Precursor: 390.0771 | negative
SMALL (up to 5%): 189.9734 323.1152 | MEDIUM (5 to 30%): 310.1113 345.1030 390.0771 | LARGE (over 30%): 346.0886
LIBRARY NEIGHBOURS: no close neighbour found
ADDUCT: [M-H]-
FORMULA: C16H22ClNO6S
FRAGMENTS: 346.0886 C15H21ClNO4S-; 310.1113 C15H20NO4S-; 189.9734 C6H5ClNO2S-
NEUTRAL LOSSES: CO2 (carbon dioxide) to 346.0886
NAME: 2-chloro-4-{[2-(4-hydroxyoxan-4-yl)-2-methylpropyl]sulfamoyl}benzoic acid
SMILES: CC(C)(CNS(=O)(=O)c1ccc(C(=O)O)c(Cl)c1)C1(O)CCOCC1
INSTRUMENT: Bruker timsTOF Pro 2
COLLISION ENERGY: 20 eV
CCS: 188.5
